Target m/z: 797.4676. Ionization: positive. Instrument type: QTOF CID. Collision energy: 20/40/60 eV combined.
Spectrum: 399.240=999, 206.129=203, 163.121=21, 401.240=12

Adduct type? [2M+H]+. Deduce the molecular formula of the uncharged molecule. C22H30N4O3. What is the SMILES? CCN(CC1COc2ccccc2O1)C(=O)NCc1ccc(N(CC)CC)nc1.
